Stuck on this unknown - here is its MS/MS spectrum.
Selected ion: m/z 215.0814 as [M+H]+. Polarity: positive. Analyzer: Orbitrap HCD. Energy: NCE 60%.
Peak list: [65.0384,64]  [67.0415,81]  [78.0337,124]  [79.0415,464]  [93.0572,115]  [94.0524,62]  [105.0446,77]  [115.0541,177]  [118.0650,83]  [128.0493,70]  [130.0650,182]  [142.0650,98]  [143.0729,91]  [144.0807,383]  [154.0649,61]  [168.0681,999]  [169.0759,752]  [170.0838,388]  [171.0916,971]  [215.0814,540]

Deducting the [M+H]+ adduct from the precursor gives 215.0814 - 1.0073 = 214.0741 Da.
4 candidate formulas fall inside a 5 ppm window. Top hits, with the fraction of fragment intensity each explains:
C12H10N2O2 -0.5 ppm, 100%
C9H14ClF3 +2.4 ppm, 0%
C7H11ClN6 +3.5 ppm, 19%
C7H13F3N2S -4.8 ppm, 2%
The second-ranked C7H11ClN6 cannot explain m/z 168.0681, whereas C12H10N2O2 assigns it as C11H8N2+.
Consensus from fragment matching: C12H10N2O2 (-0.5 ppm error, RDBE 9).
Peak-by-peak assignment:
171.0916 C11H11N2+, loss of carbon dioxide (CO2)
170.0838 C11H10N2+, loss of CHO2
169.0759 C11H9N2+, loss of formic acid (or H2O + CO) (CH2O2)
168.0681 C11H8N2+, loss of CH3O2
93.0572 C6H7N+, loss of C6H4NO2
79.0415 C5H5N+, loss of C7H6NO2
78.0337 C5H4N+, loss of C7H7NO2
Substructures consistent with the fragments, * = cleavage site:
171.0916 *c1cccc(Nc2ccncc2)c1
170.0838 *c1cccc(Nc2ccncc2)c1
169.0759 *c1cccc(Nc2ccncc2)c1
168.0681 *c1cccc(Nc2ccncc2)c1
The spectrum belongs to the C12H10N2O2 compound O=C(O)c1cccc(Nc2ccncc2)c1.
